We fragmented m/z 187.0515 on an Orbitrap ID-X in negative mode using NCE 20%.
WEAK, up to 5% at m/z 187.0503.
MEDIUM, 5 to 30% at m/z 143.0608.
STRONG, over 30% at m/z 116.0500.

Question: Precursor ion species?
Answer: [M-H]-
Question: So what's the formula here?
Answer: C10H8N2O2
Question: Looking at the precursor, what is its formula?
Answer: C10H7N2O2-
Question: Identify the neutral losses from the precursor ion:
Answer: CO2 (carbon dioxide) to 143.0608
Question: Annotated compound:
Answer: 2-(1H-pyrazol-1-yl)benzoic acid
Question: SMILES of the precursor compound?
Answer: O=C(O)c1ccccc1-n1cccn1
